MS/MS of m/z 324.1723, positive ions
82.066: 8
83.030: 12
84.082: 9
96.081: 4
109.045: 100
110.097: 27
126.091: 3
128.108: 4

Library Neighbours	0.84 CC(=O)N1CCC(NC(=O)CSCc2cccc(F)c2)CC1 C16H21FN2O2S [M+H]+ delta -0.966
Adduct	[M+H]+
Candidate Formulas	C16H22FN3O3 (+1.6 ppm), C13H27Cl2N5 (+2.1 ppm), C24H21N (-7.4 ppm); 28 CHNOPSFCl formulas within 10 ppm
Formula	C16H22FN3O3
Fragments	128.108 C7H14NO+, 110.097 C7H12N+, 109.045 C7H6F+, 96.081 C6H10N+, 84.082 C5H10N+, 82.066 C5H8N+
Smiles	CC(C(=O)NC(N)=O)N1CCCC(OCc2ccccc2F)C1
Instrument	Bruker timsTOF Pro 2
Collision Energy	60 eV
Ccs	171.8
